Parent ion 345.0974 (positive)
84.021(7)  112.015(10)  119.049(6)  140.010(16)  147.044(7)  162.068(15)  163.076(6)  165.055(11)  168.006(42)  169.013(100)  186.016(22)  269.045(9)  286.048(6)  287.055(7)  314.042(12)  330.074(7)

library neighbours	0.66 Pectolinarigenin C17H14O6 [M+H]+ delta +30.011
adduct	[M+H]+
formula	C18H16O7
fragments	330.074 C17H14O7+; 314.042 C16H10O7+; 269.045 C15H9O5+; 165.055 C9H9O3+; 147.044 C9H7O2+
rdbe	11
class	Flavonoids / O-methylated flavonoids
np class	Shikimates and Phenylpropanoids / Flavonoids / Flavones
groups	phenol; methoxy; benzene ring
smiles	COc1ccc(-c2cc(=O)c3c(O)c(OC)c(O)cc3o2)cc1OC
name	Eupatilin
reported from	Chrysanthemum indicum, Artemisia argyi and others
instrument	Orbitrap ID-X
collision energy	60% (normalized)
